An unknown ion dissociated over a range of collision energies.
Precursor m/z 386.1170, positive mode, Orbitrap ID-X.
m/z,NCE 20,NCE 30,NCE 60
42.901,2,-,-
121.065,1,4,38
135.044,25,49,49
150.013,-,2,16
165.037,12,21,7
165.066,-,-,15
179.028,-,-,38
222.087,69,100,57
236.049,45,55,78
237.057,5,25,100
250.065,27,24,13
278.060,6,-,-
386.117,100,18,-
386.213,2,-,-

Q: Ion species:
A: [M+H]+
Q: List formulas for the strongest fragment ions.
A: 250.065 C11H12N3O2S+; 236.049 C10H10N3O2S+; 165.037 C9H9OS+; 150.013 C8H6OS+; 135.044 C8H7O2+; 121.065 C8H9O+
Q: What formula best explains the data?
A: C19H19N3O4S
Q: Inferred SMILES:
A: COc1ccc(C(=O)CSc2c(C)cnc3c2c(=O)n(C)c(=O)n3C)cc1
